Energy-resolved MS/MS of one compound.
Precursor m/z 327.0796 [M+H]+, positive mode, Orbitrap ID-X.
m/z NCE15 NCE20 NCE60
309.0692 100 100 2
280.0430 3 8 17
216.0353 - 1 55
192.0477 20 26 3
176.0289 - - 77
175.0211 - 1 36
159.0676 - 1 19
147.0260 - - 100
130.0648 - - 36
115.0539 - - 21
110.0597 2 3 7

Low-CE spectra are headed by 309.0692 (C17H13N2O2S+); high-CE spectra are headed by 147.0260 (C9H7S+).
FORMULA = C17H14N2O3S
SMILES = OC(CNc1nc2ccccc2o1)c1ccc(-c2ccco2)s1
